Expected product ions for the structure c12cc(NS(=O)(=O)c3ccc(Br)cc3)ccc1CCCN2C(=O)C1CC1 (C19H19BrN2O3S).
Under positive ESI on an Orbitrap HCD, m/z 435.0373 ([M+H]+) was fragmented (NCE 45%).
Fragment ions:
69.0333 : 24 | 120.0805 : 19 | 147.0914 : 57 | 148.0992 : 89 | 159.0914 : 10 | 173.0709 : 3 | 175.0865 : 6 | 187.0864 : 100 | 187.1227 : 15 | 188.0941 : 13 | 188.1307 : 2 | 200.0942 : 4 | 201.1017 : 2 | 215.1178 : 24 | 216.1255 : 9 | 218.9112 : 3 | 364.9586 : 7 | 367.0103 : 46 | 435.0368 : 2
